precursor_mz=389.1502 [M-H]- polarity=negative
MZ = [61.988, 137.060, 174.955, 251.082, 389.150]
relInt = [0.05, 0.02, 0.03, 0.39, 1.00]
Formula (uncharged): C23H22N2O4
Substructures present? amide, methoxy, benzene ring
Compound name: 2,6-dimethoxy-N-{3-[(2-methylbenzoyl)amino]phenyl}benzamide
Report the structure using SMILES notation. COc1cccc(OC)c1C(=O)Nc1cccc(NC(=O)c2ccccc2C)c1
Instrument: Orbitrap ID-X
Energy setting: NCE 20%
